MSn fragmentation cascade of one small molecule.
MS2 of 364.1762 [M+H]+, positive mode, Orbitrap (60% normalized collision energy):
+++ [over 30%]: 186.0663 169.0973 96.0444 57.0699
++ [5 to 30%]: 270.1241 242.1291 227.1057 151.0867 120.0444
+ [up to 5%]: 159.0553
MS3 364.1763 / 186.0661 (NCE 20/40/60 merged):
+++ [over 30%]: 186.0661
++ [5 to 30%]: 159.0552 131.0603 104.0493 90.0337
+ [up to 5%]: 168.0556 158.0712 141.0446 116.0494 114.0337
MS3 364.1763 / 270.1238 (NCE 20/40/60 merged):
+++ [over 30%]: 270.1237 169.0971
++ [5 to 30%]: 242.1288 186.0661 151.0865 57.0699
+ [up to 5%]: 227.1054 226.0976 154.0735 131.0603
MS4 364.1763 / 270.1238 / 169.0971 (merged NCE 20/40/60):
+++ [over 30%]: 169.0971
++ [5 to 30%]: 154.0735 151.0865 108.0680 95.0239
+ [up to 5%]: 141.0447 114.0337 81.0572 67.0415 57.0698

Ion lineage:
C20H22N5O2+, minus C10H14N2O gives C10H8N3O+
C20H22N5O2+, minus C5H6N2 gives C15H16N3O2+
{"formula": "C20H21N5O2", "smiles": "O=C(Nc1cccc(C(=O)Nc2ccncc2)c1)c1cc(C(C)(C)C)[nH]n1"}
